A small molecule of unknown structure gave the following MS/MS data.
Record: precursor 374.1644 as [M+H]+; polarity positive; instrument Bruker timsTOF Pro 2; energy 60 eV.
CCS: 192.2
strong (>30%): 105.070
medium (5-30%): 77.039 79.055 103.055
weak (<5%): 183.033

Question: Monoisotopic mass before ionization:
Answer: 373.1557
Question: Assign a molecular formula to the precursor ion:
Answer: C20H25ClN3O2+
Question: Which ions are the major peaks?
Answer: 105.070 C8H9+; 103.055 C8H7+; 79.055 C6H7+; 77.039 C6H5+
Question: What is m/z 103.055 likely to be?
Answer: C8H7+
Question: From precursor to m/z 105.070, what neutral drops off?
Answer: C12H16ClN3O2
Question: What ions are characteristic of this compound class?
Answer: 77.039 = phenyl
Question: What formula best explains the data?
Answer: C20H24ClN3O2
Question: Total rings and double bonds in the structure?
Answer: 10
Question: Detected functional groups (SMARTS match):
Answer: amide, aniline nitrogen, benzene ring, pyridine, morpholine, aryl chloride
Question: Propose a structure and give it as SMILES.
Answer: CCN(Cc1ccccc1C)c1ncc(C(=O)N2CCOCC2)cc1Cl
